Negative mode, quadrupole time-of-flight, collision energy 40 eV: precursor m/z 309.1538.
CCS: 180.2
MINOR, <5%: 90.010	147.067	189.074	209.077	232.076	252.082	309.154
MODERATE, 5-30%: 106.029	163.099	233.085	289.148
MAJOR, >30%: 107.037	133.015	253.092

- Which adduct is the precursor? [M-H]-
- Write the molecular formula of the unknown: C15H20F2N4O
- Predicted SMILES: CC(C)(C)n1cc(C#N)c(NC(=O)C2CCC(F)(F)CC2)n1
